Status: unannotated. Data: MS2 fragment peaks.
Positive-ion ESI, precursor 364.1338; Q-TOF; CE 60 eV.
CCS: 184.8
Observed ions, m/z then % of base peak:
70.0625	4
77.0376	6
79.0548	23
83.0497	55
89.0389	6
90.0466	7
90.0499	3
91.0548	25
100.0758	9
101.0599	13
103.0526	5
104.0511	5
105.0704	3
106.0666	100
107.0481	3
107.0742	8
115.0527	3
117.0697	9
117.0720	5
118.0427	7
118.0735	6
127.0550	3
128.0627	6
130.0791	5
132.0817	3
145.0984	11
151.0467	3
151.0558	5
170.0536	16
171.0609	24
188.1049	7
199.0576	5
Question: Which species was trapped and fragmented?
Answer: [M+H]+
Question: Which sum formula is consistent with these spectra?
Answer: C19H19F2NO4
Question: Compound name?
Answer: 4-[2-(3,4-difluorophenoxy)-2-phenylacetamido]-3-methylbutanoic acid
Question: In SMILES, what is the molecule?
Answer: CC(CNC(=O)C(Oc1ccc(F)c(F)c1)c1ccccc1)CC(=O)O
